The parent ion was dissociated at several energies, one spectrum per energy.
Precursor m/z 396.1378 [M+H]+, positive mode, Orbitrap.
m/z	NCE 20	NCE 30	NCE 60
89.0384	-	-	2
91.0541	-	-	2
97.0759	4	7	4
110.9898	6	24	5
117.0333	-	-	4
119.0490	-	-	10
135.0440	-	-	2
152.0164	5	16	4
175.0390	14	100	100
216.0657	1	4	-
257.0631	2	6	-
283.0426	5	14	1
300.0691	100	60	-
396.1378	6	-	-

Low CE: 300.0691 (C16H14NO3S+) most intense. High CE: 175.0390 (C10H7O3+) most intense.
{"formula": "C21H21N3O3S", "smiles": "COc1cccc2cc(C(=O)NCC(c3ccsc3)n3nc(C)cc3C)oc12"}
